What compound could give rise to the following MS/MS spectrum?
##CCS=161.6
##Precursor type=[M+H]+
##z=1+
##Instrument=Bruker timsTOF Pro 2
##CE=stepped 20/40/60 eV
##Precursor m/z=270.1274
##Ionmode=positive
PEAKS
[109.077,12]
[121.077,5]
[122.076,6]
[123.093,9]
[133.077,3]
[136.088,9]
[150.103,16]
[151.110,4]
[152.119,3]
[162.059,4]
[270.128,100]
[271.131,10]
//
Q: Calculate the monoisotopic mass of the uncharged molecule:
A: 269.1198
Q: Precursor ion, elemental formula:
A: C12H20N3O2S+
Q: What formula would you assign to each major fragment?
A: 150.103 C8H12N3+, 123.093 C7H11N2+, 109.077 C6H9N2+
Q: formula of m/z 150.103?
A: C8H12N3+
Q: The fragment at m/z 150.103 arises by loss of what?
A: C4H8O2S
Q: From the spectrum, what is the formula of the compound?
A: C12H19N3O2S
Q: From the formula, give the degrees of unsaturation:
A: 5
Q: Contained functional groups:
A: sulfonamide; pyrazole
Q: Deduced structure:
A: C=CCCS(=O)(=O)N1CCCc2c(cnn2C)C1
